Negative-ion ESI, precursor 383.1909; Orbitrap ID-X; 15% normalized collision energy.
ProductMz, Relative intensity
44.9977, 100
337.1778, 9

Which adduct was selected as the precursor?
[M+HCOO]-
Assigned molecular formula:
C14H25F3N4O2
Give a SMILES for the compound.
CN1CCN(C)C(CNC(=O)N2CCC(O)(C(F)(F)F)CC2)C1
Exam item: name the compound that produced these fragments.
N-[(1,4-dimethylpiperazin-2-yl)methyl]-4-hydroxy-4-(trifluoromethyl)piperidine-1-carboxamide
